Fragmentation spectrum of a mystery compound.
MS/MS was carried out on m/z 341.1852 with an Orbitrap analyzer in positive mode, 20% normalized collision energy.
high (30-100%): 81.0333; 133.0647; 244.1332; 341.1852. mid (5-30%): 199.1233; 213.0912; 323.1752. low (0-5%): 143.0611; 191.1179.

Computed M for [M+H]+: 341.1852 - 1.0073 = 340.1779
21 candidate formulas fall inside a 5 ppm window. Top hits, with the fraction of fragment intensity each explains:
C20H24N2O3 -2.3 ppm, 100%
C13H21FN8O2 +2.3 ppm, 100%
C13H24N8OS -4.3 ppm, 100%
Tied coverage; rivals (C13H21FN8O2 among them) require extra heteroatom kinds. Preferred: C20H24N2O3, -2.3 ppm, RDBE 10.
Product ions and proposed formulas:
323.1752 C20H23N2O2+, loss of water (H2O)
244.1332 C15H18NO2+, loss of C5H7NO
213.0912 C14H13O2+, loss of C6H12N2O
199.1233 C13H15N2+, loss of C7H10O3
191.1179 C11H15N2O+, loss of C9H10O2
133.0647 C9H9O+, loss of C11H16N2O2
81.0333 C5H5O+, loss of C15H20N2O2
Give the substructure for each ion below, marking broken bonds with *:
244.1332 *C(=O)C1CCCN(C(=O)c2cc(C)cc(C)c2)C1
133.0647 *C(=O)c1cc(C)cc(C)c1
81.0333 *Cc1ccco1
The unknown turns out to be 1-(3,5-DIMETHYLBENZOYL)-N-[(FURAN-2-YL)METHYL]PIPERIDINE-3-CARBOXAMIDE; its formula is C20H24N2O3 and its SMILES is Cc1cc(C)cc(C(=O)N2CCCC(C(=O)NCc3ccco3)C2)c1.
